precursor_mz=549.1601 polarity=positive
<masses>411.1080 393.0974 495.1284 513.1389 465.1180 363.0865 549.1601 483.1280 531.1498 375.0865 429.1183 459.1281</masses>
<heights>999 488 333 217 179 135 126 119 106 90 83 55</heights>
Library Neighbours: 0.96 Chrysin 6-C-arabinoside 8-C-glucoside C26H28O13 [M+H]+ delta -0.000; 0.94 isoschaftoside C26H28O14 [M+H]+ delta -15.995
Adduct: [M+H]+
Neutral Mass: 548.1530
Formula: C26H28O13
Rdbe: 13
Class: Phenylpropanoids and polyketides > Flavonoids > Flavonoid glycosides
Np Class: Shikimates and Phenylpropanoids; Flavonoids
Smiles: O=c1cc(-c2ccccc2)oc2c(C3OCC(O)C(O)C3O)c(O)c(C3OC(CO)C(O)C(O)C3O)c(O)c12
Name: Chrysin 6-C-glucoside 8-C-arabinoside
Instrument: Orbitrap ID-X
Collision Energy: NCE 20%
